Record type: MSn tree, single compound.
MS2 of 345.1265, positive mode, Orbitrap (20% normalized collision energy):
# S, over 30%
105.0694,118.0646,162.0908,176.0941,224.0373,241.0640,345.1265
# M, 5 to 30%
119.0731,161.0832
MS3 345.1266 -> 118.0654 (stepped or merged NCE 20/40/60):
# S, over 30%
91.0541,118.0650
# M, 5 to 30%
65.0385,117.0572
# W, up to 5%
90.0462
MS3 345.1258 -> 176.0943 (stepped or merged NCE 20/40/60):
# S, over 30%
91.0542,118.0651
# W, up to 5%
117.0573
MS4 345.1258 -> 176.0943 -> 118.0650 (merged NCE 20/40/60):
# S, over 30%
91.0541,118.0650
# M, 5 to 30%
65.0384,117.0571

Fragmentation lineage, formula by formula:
C18H21N2O3S+ -(C10H13NO3S)-> C8H8N+
Adduct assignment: [M+H]+
Which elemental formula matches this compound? C18H20N2O3S
Structure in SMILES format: CC(=O)N1CCc2cc(S(=O)(=O)NC(C)c3ccccc3)ccc21
